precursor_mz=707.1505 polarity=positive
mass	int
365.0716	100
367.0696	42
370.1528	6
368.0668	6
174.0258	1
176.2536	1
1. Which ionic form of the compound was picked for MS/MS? [2M+Na]+
2. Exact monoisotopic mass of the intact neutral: 342.0805
3. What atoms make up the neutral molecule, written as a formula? C15H19ClN2O3S
4. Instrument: Bruker timsTOF Pro 2
5. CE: 60 eV
6. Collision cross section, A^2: 242.1
